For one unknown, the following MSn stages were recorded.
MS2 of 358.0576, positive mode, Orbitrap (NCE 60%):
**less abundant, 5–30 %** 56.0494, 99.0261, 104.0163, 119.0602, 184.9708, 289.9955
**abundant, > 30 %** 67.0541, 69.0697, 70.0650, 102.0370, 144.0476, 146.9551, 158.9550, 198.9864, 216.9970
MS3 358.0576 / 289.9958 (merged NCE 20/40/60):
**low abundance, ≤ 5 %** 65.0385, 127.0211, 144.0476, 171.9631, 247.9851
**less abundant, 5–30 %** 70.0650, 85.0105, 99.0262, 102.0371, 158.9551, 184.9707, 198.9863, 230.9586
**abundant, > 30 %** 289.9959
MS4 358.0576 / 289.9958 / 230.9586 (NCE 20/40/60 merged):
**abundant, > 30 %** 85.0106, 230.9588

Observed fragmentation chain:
C14H21BrN3OS+, minus C5H8 gives C9H13BrN3OS+, minus C2H5NO gives C7H8BrN2S+
Adduct: [M+H]+
Formula: C14H20BrN3OS
Smiles: O=C(CSC1CCCC1)N1CC(Cn2cc(Br)cn2)C1
